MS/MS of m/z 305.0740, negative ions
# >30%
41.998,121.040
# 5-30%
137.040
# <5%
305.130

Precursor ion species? [M-H]-. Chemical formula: C15H12F2N2O3. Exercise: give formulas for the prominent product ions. 137.040 C8H6FO-; 121.040 C6H5N2O-; 41.998 CNO-. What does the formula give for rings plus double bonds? 10. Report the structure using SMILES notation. O=C(O)CC(NC(=O)c1ccncc1)c1ccc(F)cc1F. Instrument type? Orbitrap ID-X. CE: NCE 30.
